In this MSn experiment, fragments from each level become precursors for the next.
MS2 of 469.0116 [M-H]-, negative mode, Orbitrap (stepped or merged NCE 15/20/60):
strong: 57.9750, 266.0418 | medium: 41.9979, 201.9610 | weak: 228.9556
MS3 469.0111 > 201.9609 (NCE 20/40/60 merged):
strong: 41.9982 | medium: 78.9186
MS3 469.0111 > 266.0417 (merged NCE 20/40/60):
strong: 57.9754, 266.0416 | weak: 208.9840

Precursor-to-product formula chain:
C16H18BrN6O2S2- -(C5H6BrN3O)-> C11H12N3OS2-
Formula: C16H19BrN6O2S2
Smiles: CCN1CCc2c(sc(NC(=S)NC(=O)c3c(Br)cnn3C)c2C(N)=O)C1
